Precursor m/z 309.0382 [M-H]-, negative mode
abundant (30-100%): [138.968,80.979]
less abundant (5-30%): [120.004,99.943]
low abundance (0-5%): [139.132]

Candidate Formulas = C8H17F2O6PS (+1.0 ppm), C13H14N2O3S2 (+2.9 ppm), C12H10F4O5 (-3.1 ppm), C11H11FN6S2 (-5.1 ppm), C8H6F4N6O3 (+5.6 ppm); 85 CHNOPSFCl formulas within 10 ppm
Formula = C13H14N2O3S2
Smiles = O=C(O)CN1CCN(C(=O)c2cc3sccc3s2)CC1
Instrument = Bruker timsTOF Pro 2
Collision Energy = 60 eV
Ccs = 190.5
